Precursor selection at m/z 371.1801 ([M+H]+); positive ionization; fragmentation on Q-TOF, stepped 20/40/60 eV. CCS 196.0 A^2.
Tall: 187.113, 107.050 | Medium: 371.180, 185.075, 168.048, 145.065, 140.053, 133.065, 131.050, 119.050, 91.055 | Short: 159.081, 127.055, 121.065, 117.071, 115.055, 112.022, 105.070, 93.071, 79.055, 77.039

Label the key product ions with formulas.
187.113 C13H15O+; 145.065 C10H9O+; 107.050 C7H7O+
Elemental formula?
C21H26N2O2S
Calc. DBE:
10
Best-matching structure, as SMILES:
Cc1nc(CCCC(=O)NC2CC3(CCCC3)Oc3ccccc32)cs1
